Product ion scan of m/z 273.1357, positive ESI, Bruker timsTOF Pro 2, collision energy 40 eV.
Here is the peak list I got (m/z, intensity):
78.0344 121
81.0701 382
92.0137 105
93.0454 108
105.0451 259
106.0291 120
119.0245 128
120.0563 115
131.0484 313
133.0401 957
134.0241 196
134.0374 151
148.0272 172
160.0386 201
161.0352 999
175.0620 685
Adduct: [M+H]+
Formula: C14H16N4O2
Groups: pyridine
Smiles: Cc1noc2ncc(-c3nnc(CCC(C)C)o3)cc12
Name: 2-{3-methyl-[1,2]oxazolo[5,4-b]pyridin-5-yl}-5-(3-methylbutyl)-1,3,4-oxadiazole
